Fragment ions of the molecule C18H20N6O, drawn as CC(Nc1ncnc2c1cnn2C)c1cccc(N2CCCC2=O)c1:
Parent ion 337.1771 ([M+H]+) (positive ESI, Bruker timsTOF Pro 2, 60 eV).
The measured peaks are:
strong (>30%): 132.0813 [C9H10N+] 170.0971 [C12H12N+] 150.0780 [C6H8N5+] 133.0512 [C6H5N4+] 188.1077 [C12H14NO+] 144.0819 [C10H10N+] 120.0811 [C8H10N+] 130.0654 [C9H8N+] 118.0654 [C8H8N+]
medium (5-30%): 117.0579 [C8H7N+] 103.0547 [C8H7+] 145.0885 [C10H11N+] 131.0728 [C9H9N+] 119.0731 [C8H9N+] 105.0708 [C8H9+] 91.0550 [C7H7+]
CCS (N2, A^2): 179.6
